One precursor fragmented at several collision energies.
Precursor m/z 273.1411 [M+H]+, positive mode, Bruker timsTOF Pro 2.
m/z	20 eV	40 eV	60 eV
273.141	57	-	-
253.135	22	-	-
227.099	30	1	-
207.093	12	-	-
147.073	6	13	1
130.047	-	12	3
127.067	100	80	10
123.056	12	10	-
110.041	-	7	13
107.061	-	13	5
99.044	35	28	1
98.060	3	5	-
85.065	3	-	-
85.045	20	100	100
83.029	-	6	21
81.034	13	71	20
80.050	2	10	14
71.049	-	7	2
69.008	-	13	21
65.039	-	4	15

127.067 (C6H8FN2+) rules the low-energy spectrum, and 85.045 (C5H6F+) rules the high-energy one.
1. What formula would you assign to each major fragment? 253.135 C13H18FN2O2+; 227.099 C11H13F2N2O+; 207.093 C11H12FN2O+; 147.073 C6H9F2N2+; 127.067 C6H8FN2+; 123.056 C6H7N2O+; 85.045 C5H6F+; 83.029 C5H4F+
2. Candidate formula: C13H18F2N2O2
3. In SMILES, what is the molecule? CCOC1CC(c2nc(C3CCC(F)(F)C3)no2)C1
